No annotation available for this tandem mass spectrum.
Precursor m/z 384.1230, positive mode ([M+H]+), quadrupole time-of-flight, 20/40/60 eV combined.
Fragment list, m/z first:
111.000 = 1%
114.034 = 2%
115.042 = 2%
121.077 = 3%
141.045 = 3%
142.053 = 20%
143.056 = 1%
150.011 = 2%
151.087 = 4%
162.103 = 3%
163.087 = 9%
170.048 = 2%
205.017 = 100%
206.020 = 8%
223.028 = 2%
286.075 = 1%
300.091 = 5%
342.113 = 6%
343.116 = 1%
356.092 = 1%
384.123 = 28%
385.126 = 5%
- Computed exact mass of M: 383.1149
- Which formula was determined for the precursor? C19H19ClN5O2+
- Assign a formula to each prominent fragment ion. 342.113 C17H17ClN5O+, 300.091 C16H15ClN3O+, 205.017 C10H6ClN2O+, 163.087 C9H11N2O+, 142.053 C9H6N2+
- What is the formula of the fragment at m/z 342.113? C17H17ClN5O+
- Name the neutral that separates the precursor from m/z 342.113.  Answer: C2H2O
- Predicted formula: C19H18ClN5O2
- Sum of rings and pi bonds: 13
- Which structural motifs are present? amide, benzene ring, pyrrolidine, pyrazole, aryl chloride
- Resolved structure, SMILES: Cc1nnc(C23CCC2CCN3C(=O)c2ccn(-c3cccc(Cl)c3)n2)o1
